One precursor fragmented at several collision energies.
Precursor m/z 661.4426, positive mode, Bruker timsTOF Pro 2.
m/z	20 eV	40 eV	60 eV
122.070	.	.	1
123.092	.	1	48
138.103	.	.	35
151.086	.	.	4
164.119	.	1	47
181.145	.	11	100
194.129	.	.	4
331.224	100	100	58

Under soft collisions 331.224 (C17H27N6O+) leads; under hard collisions 181.145 (C9H17N4+) leads.
Q: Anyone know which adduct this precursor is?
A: [2M+H]+
Q: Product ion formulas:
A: 331.224 C17H27N6O+, 181.145 C9H17N4+, 164.119 C9H14N3+, 138.103 C7H12N3+, 123.092 C7H11N2+
Q: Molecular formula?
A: C17H26N6O
Q: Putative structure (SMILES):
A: Cc1nn(C)c(C)c1CC(=O)NC(C)c1nnc2n1CCCCC2
